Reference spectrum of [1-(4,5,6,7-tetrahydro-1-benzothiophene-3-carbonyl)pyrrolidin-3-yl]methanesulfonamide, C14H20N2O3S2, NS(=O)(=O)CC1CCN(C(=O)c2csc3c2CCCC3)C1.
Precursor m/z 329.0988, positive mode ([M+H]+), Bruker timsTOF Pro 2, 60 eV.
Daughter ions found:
ms2:
- [77.039, 7]
- [91.056, 15]
- [93.071, 7]
- [97.011, 47, "C5H5S+"]
- [103.055, 36]
- [135.028, 19, "C8H7S+"]
- [137.043, 53, "C8H9S+"]
- [165.038, 100, "C9H9OS+"]
CCS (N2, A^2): 171.7
